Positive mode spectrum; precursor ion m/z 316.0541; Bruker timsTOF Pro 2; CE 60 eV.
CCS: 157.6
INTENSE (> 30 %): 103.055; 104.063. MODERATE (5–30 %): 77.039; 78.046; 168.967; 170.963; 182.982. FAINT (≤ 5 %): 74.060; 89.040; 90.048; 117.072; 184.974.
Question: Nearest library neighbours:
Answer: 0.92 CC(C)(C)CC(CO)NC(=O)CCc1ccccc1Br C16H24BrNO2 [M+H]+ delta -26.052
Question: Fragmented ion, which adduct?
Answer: [M+H]+
Question: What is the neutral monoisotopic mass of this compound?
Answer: 315.0470
Question: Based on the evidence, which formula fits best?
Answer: C13H18BrNO3
Question: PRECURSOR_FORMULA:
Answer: C13H19BrNO3+
Question: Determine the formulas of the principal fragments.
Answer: 104.063 C8H8+, 103.055 C8H7+, 78.046 C6H6+
Question: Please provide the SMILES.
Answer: CC(CC(=O)NC(CO)CO)c1ccccc1Br
